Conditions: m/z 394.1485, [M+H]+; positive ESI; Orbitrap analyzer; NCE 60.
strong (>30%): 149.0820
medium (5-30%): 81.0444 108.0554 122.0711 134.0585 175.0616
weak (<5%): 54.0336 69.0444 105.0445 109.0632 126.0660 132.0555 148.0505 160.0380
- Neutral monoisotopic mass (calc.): 393.1413
- What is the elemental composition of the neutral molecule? C18H18F3N5O2
- What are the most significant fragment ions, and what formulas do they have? 175.0616 C8H7N4O+; 149.0820 C7H9N4+; 134.0585 C6H6N4+
- Functional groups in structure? urea; benzene ring; pyrazole; pyrimidine; trifluoromethyl
- Translate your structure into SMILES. N(Cc1ccc(COCC(F)(F)F)cc1)C(=O)Nc1ccnc2cc(C)nn12
